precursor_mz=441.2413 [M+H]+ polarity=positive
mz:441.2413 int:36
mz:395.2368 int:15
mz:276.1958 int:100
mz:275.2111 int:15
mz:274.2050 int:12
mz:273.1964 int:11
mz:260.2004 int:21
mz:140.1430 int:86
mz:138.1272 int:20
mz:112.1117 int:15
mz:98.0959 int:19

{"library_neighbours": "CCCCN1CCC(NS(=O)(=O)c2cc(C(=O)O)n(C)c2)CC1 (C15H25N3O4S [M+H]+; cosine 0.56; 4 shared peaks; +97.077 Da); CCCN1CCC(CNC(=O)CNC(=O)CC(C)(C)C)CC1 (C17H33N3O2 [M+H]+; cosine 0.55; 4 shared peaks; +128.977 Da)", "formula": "C22H36N2O5S", "fragments": "276.1958 C17H26NO2+; 260.2004 C17H26NO+; 140.1430 C9H18N+", "class": "Organic acids and derivatives > Carboxylic acids and derivatives > Amino acids, peptides, and analogues", "smiles": "CCCCS(=O)(=O)NC(Cc1ccc(OCCCCC2CCNCC2)cc1)C(=O)O", "name": "tirofiban", "instrument": "Orbitrap ID-X", "collision_energy": "45% (normalized)"}
